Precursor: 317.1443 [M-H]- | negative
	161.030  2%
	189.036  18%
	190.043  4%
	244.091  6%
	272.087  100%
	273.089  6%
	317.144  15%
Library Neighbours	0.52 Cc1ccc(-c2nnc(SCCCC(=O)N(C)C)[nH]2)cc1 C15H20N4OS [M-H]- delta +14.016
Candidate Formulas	C16H22N4OS (+0.5 ppm), C15H26O5S (+4.7 ppm), C12H22N4O6 (-7.4 ppm); 33 CHNOPSFCl formulas within 10 ppm
Formula	C16H22N4OS
Precursor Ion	C16H21N4OS-
Rdbe	8
Smiles	Cc1ccc(-c2nnc(SC(C(=O)N(C)C)C(C)C)[nH]2)cc1
Name	N,N,3-trimethyl-2-{[5-(4-methylphenyl)-4H-1,2,4-triazol-3-yl]sulfanyl}butanamide
Instrument	Bruker timsTOF Pro 2
Collision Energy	20 eV
Ccs	183.3
